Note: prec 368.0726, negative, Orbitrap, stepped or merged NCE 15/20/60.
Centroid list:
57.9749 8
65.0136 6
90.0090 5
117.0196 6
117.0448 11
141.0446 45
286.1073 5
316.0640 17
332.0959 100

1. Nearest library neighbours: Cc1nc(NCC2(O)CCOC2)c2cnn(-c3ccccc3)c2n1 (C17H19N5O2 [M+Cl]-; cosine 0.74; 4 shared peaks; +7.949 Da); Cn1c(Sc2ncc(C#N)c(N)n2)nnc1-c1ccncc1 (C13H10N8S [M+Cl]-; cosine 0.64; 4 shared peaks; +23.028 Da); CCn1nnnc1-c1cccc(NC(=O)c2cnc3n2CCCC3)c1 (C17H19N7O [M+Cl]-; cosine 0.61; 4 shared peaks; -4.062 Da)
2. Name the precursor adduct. [M+Cl]-
3. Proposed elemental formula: C18H15N5S
4. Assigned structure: CSc1nc(Nc2ccccc2)c2cnn(-c3ccccc3)c2n1
5. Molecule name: 6-(methylsulfanyl)-N,1-diphenyl-1H-pyrazolo[3,4-d]pyrimidin-4-amine
